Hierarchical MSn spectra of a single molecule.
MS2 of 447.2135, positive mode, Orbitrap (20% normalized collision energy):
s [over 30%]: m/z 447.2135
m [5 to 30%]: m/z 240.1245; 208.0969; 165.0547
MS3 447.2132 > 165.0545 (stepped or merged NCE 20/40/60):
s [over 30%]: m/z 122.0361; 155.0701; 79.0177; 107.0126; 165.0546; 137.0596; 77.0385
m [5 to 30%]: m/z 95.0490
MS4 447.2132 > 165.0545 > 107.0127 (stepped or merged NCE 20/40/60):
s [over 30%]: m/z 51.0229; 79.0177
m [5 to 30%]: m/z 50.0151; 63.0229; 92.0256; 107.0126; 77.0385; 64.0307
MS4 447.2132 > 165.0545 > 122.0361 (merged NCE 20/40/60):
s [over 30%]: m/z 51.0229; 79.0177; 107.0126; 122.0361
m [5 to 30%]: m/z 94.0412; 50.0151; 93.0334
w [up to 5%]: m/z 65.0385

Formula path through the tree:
C24H27N6O3+ -(C15H18N6)-> C9H9O3+ -(C3H6O)-> C6H3O2+
C24H27N6O3+ -(C15H18N6)-> C9H9O3+ -(C2H3O)-> C7H6O2+
Which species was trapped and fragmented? [M+H]+. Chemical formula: C24H26N6O3. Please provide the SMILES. COc1cc(OC)cc(C(=O)NCCn2ncc3c(NCCc4ccccc4)ncnc32)c1.
